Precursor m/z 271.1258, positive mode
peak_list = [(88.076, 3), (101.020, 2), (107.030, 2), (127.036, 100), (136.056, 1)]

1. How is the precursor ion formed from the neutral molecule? [M+H]+
2. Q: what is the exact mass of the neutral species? 270.1180
3. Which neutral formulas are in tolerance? C14H20FO2P (+0.1 ppm), C13H16F2N2O2 (+2.0 ppm), C16H18N2S (-2.0 ppm); 20 CHNOPSFCl formulas within 10 ppm
4. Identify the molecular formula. C13H16F2N2O2
5. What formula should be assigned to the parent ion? C13H17F2N2O2+
6. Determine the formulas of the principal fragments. 127.036 C7H5F2+, 88.076 C4H10NO+
7. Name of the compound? 2-{[(2,4-difluorophenyl)methyl]amino}-1-(morpholin-4-yl)ethan-1-one
8. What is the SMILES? O=C(CNCc1ccc(F)cc1F)N1CCOCC1
9. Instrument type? Bruker timsTOF Pro 2
10. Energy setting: 40 eV
11. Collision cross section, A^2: 161.4
